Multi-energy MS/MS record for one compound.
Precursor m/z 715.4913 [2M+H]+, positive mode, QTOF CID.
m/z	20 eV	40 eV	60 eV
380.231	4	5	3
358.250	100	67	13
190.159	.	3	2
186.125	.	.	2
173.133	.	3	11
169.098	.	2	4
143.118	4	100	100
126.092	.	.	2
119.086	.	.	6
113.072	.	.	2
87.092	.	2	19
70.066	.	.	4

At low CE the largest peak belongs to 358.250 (C21H32N3O2+); by high CE, 143.118 (C7H15N2O+) is largest.
Fragments	358.250 C21H32N3O2+; 173.133 C13H17+; 143.118 C7H15N2O+; 87.092 C4H11N2+
Formula	C21H31N3O2
Smiles	CCC(=O)N1CCC(NC(=O)NCC2(c3ccc(C)c(C)c3)CCC2)C1
Name	3-{[1-(3,4-dimethylphenyl)cyclobutyl]methyl}-1-(1-propanoylpyrrolidin-3-yl)urea
